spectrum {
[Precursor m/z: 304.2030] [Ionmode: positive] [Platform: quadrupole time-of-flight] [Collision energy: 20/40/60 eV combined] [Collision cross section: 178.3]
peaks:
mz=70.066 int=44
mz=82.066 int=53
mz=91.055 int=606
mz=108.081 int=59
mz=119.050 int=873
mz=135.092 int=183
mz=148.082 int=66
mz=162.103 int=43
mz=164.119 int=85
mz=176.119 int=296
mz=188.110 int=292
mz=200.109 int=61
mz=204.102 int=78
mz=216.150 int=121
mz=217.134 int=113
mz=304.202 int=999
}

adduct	[M+H]+
formula	C17H25N3O2
name	1-(1-{3-[(morpholin-4-yl)methyl]benzoyl}pyrrolidin-3-yl)methanamine
smiles	NCC1CCN(C(=O)c2cccc(CN3CCOCC3)c2)C1
